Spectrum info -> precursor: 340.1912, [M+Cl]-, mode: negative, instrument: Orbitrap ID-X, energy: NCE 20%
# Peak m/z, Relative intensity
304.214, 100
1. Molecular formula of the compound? C16H27N5O
2. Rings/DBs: 6
3. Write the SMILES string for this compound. CC1CCCCC1CC(=O)N1CCCC(Cc2nn[nH]n2)C1
